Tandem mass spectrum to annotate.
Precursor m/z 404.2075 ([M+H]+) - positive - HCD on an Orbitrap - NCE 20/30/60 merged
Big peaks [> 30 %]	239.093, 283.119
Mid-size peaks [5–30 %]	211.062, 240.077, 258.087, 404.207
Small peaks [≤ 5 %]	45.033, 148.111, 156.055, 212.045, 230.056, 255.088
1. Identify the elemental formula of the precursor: C23H26N5O2+
2. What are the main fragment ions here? 283.119 C15H15N4O2+, 240.077 C13H10N3O2+, 239.093 C13H11N4O+
3. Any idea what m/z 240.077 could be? C13H10N3O2+
4. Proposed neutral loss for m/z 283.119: C8H11N
5. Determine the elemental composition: C23H25N5O2
6. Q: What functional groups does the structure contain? amide; aniline nitrogen; benzene ring; pyrazole
7. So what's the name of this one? 5-ETHYL-N-{2-[ETHYL(PHENYL)AMINO]ETHYL}-4-OXO-4H,5H-PYRAZOLO[1,5-A]QUINOXALINE-2-CARBOXAMIDE
8. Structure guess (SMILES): CCN(CCNC(=O)c1cc2c(=O)n(CC)c3ccccc3n2n1)c1ccccc1
